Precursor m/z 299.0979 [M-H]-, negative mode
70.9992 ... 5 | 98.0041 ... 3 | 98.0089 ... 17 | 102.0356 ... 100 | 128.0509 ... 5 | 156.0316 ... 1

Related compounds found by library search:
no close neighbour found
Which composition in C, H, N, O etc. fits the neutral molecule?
C15H16N4OS
Substructures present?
nitrile, urea, benzene ring, thiazole
Structure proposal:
Cc1csc(CNC(=O)NC(C)c2ccc(C#N)cc2)n1
Which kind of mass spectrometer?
Bruker timsTOF Pro 2
Which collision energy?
60 eV
CCS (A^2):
175.6
